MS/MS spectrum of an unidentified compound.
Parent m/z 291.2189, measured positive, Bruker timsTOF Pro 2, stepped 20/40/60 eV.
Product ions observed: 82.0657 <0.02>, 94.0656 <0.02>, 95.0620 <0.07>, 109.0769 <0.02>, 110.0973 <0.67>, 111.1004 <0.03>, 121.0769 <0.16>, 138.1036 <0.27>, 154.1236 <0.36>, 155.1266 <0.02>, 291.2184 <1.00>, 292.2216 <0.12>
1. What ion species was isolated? [M+H]+
2. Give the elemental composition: C16H26N4O
3. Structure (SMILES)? CC(CC(=O)N1CCCc2n[nH]cc2C1)C1CCCNC1
